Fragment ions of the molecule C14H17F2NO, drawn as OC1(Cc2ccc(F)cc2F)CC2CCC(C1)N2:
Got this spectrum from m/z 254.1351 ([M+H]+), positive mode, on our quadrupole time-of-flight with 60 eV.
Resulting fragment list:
x <- c(127.0358, 101.0202, 107.0297, 77.0386, 82.0651, 141.0151, 94.0657, 133.0453, 113.0201, 151.0358, 79.0544)
ab <- c(100, 10, 8, 5, 4, 3, 3, 3, 3, 2, 2)
ann <- c("C7H5F2+", NA, NA, "C6H5+", "C5H8N+", NA, "C6H8N+", "C9H6F+", "C6H3F2+", "C9H5F2+", "C6H7+")
CCS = 157.9
